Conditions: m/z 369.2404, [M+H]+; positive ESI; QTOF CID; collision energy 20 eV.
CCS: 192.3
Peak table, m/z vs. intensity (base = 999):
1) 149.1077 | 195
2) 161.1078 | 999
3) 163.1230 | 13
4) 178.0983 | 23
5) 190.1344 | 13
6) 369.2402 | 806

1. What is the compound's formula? C20H28N6O
2. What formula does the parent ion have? C20H29N6O+
3. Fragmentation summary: 161.1078 C10H13N2+, 149.1077 C9H13N2+
4. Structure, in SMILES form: N(Cc1ccc(N2CCCC2)nc1)CC1CC(=O)N(C)C1c1cnn(C)c1
